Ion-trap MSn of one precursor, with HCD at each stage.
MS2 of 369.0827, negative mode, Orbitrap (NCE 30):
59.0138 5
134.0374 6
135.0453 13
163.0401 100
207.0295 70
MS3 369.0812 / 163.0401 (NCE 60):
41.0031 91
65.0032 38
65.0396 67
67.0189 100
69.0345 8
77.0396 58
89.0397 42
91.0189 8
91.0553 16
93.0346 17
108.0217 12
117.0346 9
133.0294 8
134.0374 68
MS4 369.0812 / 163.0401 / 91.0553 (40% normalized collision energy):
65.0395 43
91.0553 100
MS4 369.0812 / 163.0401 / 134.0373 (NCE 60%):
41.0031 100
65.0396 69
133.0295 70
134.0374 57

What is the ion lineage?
C16H17O10-, minus C7H10O7 gives C9H7O3-, minus CHO gives C8H6O2-
Anyone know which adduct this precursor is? [M-H]-. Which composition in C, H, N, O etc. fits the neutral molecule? C16H18O10. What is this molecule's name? Thyrsifloside. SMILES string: O=C(O)C=Cc1cc2c(cc1OC1OC(CO)C(O)C(O)C1O)OCO2.
